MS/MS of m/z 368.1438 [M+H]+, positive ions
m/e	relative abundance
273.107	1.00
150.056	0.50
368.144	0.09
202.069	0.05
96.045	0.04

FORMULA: C20H21N3O2S
FRAGMENTS: 273.107 C15H17N2OS+, 202.069 C12H12NS+, 150.056 C8H8NO2+, 96.045 C5H6NO+
SMILES: O=C(CCn1ccccc1=O)N1CCCC(c2nc3ccccc3s2)C1
INSTRUMENT: Bruker timsTOF Pro 2
COLLISION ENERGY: 20 eV
CCS: 178.0
